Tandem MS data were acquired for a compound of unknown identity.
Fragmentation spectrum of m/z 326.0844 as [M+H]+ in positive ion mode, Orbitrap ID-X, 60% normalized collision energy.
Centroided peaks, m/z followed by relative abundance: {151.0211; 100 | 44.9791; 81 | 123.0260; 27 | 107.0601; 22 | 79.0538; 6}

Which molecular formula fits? C18H15NO3S
Give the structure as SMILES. CSc1ccccc1C(=O)OCc1cc(-c2ccccc2)on1
